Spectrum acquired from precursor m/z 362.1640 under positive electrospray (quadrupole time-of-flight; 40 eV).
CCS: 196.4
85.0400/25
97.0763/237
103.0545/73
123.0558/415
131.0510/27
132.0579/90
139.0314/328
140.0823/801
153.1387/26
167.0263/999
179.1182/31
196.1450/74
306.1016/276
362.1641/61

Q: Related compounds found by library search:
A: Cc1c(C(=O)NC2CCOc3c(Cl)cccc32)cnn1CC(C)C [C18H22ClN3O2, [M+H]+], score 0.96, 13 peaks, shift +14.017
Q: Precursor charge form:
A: [M+H]+
Q: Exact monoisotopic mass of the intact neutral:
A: 361.1557
Q: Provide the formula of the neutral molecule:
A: C19H24ClN3O2
Q: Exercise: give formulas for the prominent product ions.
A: 306.1016 C15H17ClN3O2+; 196.1450 C10H18N3O+; 167.0263 C9H8ClO+; 140.0823 C6H10N3O+; 139.0314 C8H8Cl+; 123.0558 C6H7N2O+; 103.0545 C8H7+; 97.0763 C5H9N2+
Q: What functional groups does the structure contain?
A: amide; benzene ring; pyrazole; aryl chloride
Q: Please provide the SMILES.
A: CCc1c(C(=O)NC2CCOc3c(Cl)cccc32)cnn1CC(C)C
